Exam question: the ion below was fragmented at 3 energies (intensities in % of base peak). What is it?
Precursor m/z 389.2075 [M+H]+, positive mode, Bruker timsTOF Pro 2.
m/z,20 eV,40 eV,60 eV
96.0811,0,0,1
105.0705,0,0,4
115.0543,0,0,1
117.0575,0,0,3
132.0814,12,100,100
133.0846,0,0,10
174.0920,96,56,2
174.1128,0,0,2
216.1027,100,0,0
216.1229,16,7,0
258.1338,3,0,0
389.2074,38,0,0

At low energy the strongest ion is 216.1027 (C13H14NO2+), but at high energy 132.0814 (C9H10N+) outgrows it.
Formula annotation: C21H28N2O5. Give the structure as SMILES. N1(C(C)=O)CCc2ccccc2C1CC(=O)N1CCC(C(OC)C(=O)O)CC1.
